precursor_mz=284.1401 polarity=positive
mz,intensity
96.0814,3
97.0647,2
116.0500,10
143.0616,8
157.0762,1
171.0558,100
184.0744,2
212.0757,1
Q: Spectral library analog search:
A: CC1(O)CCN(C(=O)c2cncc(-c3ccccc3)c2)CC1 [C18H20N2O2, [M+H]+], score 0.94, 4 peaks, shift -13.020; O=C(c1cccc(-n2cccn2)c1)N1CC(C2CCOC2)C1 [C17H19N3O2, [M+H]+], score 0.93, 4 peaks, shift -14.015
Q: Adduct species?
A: [M+H-CH3OH]+
Q: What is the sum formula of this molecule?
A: C17H21N3O3
Q: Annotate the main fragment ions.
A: 171.0558 C10H7N2O+, 143.0616 C9H7N2+
Q: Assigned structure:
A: COC1(CNC(=O)c2c[nH]c(-c3ccccc3)n2)CCOCC1
Q: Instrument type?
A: Bruker timsTOF Pro 2
Q: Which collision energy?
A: 40 eV
Q: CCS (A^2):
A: 170.8
